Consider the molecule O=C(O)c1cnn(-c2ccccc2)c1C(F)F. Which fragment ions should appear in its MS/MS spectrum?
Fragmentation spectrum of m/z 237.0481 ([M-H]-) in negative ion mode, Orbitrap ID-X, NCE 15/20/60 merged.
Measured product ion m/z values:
strong (>30%): 50.0031 173.0511 [C10H6FN2-] 193.0575 [C10H7F2N2-]
medium (5-30%): 146.0406 237.0473 [C11H7F2N2O2-]
weak (<5%): 66.9985 117.0267 [C4H3F2N2-] 153.0452 [C10H5N2-]
